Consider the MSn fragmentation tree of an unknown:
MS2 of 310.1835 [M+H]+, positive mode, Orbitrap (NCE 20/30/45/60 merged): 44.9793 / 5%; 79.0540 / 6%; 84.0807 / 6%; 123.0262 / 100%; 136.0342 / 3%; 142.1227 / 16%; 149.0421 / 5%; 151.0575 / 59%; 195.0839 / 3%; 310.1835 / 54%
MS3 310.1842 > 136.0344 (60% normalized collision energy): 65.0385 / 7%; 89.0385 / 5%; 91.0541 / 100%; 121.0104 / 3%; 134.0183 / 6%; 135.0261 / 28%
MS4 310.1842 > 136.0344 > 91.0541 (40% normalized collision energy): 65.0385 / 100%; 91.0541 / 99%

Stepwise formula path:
C17H28NO2S+ -(C9H20NO2)-> C8H8S+ -(CHS)-> C7H7+
{"formula": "C17H27NO2S", "smiles": "Cc1ccc(SCCOCCN2CC(C)OC(C)C2)cc1"}
